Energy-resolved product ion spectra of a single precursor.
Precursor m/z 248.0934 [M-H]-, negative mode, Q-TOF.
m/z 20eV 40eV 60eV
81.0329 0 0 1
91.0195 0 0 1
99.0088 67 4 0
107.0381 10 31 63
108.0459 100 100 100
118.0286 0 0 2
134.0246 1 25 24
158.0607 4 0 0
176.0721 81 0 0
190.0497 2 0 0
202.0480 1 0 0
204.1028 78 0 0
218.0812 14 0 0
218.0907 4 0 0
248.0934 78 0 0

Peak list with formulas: 218.0812 C12H12NO3-, 204.1028 C12H14NO2-, 176.0721 C10H10NO2-, 134.0246 C7H4NO2-, 108.0459 C6H6NO-, 107.0381 C6H5NO-, 99.0088 C4H3O3-. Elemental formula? C13H15NO4. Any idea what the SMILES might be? c1ccc(OCC)c(N2CC(C(=O)O)CC2=O)c1.
